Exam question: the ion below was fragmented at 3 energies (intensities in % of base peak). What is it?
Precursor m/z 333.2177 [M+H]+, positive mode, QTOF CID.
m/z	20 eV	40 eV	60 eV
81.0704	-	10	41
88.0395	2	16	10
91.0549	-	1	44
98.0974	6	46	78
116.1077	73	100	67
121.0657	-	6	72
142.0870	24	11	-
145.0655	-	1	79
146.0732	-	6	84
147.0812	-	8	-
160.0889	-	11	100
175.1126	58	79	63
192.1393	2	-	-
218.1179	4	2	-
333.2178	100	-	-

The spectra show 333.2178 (C19H29N2O3+) as the strongest signal at low energy, with 160.0889 (C11H12O+) taking its place at high energy.
Peak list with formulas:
175.1126 C12H15O+, 160.0889 C11H12O+, 146.0732 C10H10O+, 145.0655 C10H9O+, 142.0870 C7H12NO2+, 121.0657 C8H9O+, 116.1077 C6H14NO+, 98.0974 C6H12N+
Which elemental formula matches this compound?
C19H28N2O3
SMILES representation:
COc1ccc2c(c1)CCCC2CNC(=O)N1CCCC(CO)C1
What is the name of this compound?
3-(hydroxymethyl)-N-[(6-methoxy-1,2,3,4-tetrahydronaphthalen-1-yl)methyl]piperidine-1-carboxamide
